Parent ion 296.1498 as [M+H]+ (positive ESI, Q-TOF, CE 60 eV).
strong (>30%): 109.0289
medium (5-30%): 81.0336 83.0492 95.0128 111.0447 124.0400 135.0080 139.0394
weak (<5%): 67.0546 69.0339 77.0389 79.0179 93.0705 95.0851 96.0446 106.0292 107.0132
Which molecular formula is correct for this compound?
C15H21NO5
Suggested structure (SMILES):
COC(=O)Cc1occc1C(=O)NC1CCCCC1CO
